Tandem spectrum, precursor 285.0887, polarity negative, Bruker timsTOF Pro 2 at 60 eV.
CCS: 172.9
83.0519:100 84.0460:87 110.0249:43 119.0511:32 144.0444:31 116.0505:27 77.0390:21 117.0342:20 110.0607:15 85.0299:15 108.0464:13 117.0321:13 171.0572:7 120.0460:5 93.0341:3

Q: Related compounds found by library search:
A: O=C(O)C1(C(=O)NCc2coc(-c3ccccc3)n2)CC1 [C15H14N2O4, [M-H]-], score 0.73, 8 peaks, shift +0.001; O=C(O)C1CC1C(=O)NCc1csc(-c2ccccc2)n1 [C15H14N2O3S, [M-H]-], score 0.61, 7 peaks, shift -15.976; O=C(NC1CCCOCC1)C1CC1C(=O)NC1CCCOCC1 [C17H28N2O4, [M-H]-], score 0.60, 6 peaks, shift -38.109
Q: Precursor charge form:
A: [M-H]-
Q: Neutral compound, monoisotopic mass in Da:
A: 286.0954
Q: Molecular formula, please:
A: C15H14N2O4
Q: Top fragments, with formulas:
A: 144.0444 C9H6NO-; 116.0505 C8H6N-; 110.0249 C5H4NO2-; 84.0460 C4H6NO-; 83.0519 C5H7O-
Q: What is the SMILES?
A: O=C(O)C1CC1C(=O)NCc1coc(-c2ccccc2)n1
